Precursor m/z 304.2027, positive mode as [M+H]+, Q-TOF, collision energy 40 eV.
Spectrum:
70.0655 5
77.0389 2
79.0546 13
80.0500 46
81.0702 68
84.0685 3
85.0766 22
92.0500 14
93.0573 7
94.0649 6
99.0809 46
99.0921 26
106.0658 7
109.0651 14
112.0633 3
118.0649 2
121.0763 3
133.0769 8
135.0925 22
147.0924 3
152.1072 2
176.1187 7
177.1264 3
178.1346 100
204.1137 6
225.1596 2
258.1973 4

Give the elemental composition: C17H25N3O2
What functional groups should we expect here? amide, alcohol, tertiary amine, pyridine, piperazine
What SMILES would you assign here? O=C(N1CCN(Cc2ccncc2)CC1)C1(O)CCCCC1
